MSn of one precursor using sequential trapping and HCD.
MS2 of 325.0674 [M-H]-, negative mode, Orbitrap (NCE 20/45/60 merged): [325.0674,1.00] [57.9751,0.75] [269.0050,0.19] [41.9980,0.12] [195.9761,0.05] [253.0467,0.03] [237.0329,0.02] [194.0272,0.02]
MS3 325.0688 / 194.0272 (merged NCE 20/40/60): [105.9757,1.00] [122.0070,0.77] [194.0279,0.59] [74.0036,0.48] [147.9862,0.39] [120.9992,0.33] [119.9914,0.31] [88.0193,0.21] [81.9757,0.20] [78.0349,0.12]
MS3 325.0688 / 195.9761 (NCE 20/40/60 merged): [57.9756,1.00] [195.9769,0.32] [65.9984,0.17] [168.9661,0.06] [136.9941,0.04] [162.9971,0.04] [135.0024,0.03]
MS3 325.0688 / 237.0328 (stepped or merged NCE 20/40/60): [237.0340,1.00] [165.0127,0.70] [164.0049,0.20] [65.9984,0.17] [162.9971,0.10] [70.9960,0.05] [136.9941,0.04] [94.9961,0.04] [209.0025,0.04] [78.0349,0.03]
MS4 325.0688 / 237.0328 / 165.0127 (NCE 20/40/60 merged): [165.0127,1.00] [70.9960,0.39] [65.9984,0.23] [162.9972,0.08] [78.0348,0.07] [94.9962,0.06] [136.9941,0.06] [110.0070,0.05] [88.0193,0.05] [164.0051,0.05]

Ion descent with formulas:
C14H17N2O3S2-, minus C7H13O2 gives C7H4N2OS2-
C14H17N2O3S2-, minus C4H8S gives C10H9N2O3S-, minus C3H4O2 gives C7H5N2OS-
{"formula": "C14H18N2O3S2", "smiles": "C(=O)(OCC)c1sc2nc(SCCCC)[nH]c(=O)c2c1C"}
